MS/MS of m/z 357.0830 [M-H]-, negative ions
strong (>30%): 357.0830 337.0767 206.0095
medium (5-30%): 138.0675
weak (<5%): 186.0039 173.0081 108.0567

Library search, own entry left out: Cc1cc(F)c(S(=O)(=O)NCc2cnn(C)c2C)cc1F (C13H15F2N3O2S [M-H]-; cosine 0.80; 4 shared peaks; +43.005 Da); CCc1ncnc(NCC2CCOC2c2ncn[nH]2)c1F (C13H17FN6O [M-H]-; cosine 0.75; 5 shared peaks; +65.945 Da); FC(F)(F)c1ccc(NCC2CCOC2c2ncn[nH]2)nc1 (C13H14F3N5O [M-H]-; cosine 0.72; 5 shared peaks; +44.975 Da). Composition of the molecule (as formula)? C14H16F2N4O3S. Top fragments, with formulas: 337.0767 C14H14FN4O3S-; 206.0095 C7H6F2NO2S-; 138.0675 C6H8N3O-; 108.0567 C5H6N3-. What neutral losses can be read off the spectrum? FH (hydrogen fluoride) to 337.0767. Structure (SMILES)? O=S(=O)(NCC1CCOC1c1ncn[nH]1)c1cc(C)c(F)cc1F. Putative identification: 2,4-difluoro-5-methyl-N-{[(2S,3S)-2-(1H-1,2,4-triazol-5-yl)oxolan-3-yl]methyl}benzene-1-sulfonamide. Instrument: Bruker timsTOF Pro 2. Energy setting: 20 eV. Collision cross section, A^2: 176.4.
